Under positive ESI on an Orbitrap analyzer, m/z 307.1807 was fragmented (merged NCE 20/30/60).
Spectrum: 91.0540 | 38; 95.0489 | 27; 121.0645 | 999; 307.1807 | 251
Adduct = [M]+
Formula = C20H23N2O+
Diagnostic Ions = 91.0540 = benzyl/tropylium
Name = Lepidiline C
Smiles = COc1cccc(C[n+]2cn(Cc3ccccc3)c(C)c2C)c1
